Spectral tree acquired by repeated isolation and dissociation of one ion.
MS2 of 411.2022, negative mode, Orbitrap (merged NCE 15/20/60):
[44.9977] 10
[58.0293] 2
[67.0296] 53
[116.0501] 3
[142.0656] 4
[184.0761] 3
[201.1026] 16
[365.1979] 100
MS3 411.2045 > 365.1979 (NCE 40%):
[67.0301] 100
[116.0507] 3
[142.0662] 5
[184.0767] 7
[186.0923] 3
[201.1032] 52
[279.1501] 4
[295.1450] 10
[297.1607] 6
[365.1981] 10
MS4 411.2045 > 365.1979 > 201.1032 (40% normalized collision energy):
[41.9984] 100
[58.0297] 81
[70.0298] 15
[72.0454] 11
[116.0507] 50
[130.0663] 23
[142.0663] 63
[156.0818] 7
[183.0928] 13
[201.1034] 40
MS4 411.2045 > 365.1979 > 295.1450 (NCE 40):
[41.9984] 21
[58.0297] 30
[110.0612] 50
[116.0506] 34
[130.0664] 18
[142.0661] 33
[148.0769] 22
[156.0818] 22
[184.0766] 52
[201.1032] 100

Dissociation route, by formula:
C22H27N4O4- -(CH2O2)-> C21H25N4O2- -(C9H12N2O)-> C12H13N2O-
{"adduct": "[M+HCOO]-", "formula": "C21H26N4O2", "smiles": "O=C(CCCc1c[nH]c2ccccc12)NC1CC(Cn2ccnc2)CC1O"}
